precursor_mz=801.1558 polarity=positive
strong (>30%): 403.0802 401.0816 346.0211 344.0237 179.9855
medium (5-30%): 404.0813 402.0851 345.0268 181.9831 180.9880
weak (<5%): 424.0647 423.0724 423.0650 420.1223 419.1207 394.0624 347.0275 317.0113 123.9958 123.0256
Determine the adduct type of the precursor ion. [2M+H]+. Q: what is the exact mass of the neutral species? 400.0738. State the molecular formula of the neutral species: C19H14ClFN4O3. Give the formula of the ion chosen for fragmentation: C38H29Cl2F2N8O6+. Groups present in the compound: amide; benzene ring; aryl fluoride; aryl chloride. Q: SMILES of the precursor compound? O=C(Nc1ccc(Cl)c(C(=O)NC2CC2)c1)c1noc(-c2cccc(F)c2)n1. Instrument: Bruker timsTOF Pro 2. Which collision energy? 20/40/60 eV combined. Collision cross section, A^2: 274.5.
